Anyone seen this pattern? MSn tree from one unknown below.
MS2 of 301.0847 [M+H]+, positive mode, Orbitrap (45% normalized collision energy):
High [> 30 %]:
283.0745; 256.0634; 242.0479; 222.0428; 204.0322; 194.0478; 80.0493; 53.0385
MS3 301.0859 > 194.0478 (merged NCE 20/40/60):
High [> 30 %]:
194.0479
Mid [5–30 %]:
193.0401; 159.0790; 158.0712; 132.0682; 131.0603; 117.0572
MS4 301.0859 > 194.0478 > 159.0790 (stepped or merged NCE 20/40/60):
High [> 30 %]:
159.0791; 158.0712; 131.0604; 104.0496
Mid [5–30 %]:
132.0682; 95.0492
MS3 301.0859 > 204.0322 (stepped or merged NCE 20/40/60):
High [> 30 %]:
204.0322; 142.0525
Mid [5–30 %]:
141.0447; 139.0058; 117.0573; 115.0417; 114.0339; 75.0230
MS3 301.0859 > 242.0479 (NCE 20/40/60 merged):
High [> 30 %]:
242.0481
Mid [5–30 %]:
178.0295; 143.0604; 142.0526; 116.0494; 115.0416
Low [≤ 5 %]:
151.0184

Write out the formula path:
C15H14ClN4O+ -(C6H5NO)-> C9H9ClN3+ -(Cl)-> C9H9N3+
C15H14ClN4O+ -(C5H7NO)-> C10H7ClN3+
C15H14ClN4O+ -(C2H5NO)-> C13H9ClN3+
- Which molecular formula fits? C15H13ClN4O
- SMILES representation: N#CC1(CC(=O)Nc2ccn(-c3ccccc3Cl)n2)CC1
- Compound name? N-[1-(2-chlorophenyl)-1H-pyrazol-3-yl]-2-(1-cyanocyclopropyl)acetamide
